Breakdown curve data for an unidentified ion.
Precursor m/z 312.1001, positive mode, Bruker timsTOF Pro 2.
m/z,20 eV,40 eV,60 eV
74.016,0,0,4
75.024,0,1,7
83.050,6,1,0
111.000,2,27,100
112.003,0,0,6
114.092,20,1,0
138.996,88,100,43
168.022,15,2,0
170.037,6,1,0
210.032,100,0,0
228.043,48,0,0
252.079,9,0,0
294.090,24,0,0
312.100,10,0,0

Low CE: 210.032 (C10H9ClNO2+) most intense. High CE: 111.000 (C6H4Cl+) most intense.
1. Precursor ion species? [M+H]+
2. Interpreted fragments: 294.090 C15H17ClNO3+, 228.043 C10H11ClNO3+, 210.032 C10H9ClNO2+, 168.022 C8H7ClNO+, 138.996 C7H4ClO+, 114.092 C6H12NO+, 111.000 C6H4Cl+
3. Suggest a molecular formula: C15H18ClNO4
4. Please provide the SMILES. O=C(O)CCN(C(=O)c1cccc(Cl)c1)C1CCOCC1
